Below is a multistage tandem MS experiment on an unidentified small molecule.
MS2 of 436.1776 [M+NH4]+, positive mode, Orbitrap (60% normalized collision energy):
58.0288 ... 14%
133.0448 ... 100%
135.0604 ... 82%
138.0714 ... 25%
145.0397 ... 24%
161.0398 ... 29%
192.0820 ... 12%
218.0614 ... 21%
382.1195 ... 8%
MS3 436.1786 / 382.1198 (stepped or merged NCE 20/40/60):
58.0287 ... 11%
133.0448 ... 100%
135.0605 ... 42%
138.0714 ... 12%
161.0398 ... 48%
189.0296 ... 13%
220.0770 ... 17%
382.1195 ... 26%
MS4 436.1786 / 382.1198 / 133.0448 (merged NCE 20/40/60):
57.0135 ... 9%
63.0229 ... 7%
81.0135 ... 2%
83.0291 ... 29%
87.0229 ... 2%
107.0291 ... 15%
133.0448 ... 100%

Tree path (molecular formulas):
C23H23FN5O3+, minus FH7N2 gives C23H16N3O3+
Question: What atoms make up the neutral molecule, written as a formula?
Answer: C23H19FN4O3
Question: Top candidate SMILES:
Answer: C#CCNC(=O)c1cccc(-c2noc(C3CC(=O)N(C)C3c3ccc(F)cc3)n2)c1
